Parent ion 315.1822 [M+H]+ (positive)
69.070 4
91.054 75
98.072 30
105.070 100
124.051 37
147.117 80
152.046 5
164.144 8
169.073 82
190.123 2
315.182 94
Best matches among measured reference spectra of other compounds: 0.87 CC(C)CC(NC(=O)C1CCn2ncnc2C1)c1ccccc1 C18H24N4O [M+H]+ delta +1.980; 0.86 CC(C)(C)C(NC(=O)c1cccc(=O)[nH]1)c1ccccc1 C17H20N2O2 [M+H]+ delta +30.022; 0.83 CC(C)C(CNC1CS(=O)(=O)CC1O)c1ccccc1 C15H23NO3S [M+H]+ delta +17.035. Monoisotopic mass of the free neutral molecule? 314.1743. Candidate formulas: C11H28Cl2N6 (-1.0 ppm), C14H23FN4O3 (-1.6 ppm), C17H22N4O2 (+2.1 ppm), C16H27ClN2O2 (-3.8 ppm); 28 CHNOPSFCl formulas within 10 ppm. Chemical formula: C17H22N4O2. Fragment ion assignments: 169.073 C6H9N4O2+, 147.117 C11H15+, 105.070 C8H9+. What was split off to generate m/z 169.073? C11H14. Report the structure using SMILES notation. CC(NC(=O)C(=O)Nc1ccn(C)n1)C(C)(C)c1ccccc1. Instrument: Bruker timsTOF Pro 2. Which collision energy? 20 eV. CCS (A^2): 182.1.
